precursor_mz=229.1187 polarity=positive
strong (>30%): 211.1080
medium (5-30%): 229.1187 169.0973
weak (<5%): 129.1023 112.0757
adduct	[M+H]+
candidate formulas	C10H16N2O4 (+1.8 ppm), C8H18F2N2OS (+2.8 ppm), C7H17FN2O5 (-3.2 ppm), C11H12N6 (-4.0 ppm)
formula	C10H16N2O4
neutral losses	H2O (water) to 211.1080; C2H4O2 (acetic acid) to 169.0973
smiles	CC(=O)N1CCN(C(=O)CCC(=O)O)CC1
instrument	Orbitrap ID-X
collision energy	NCE 15
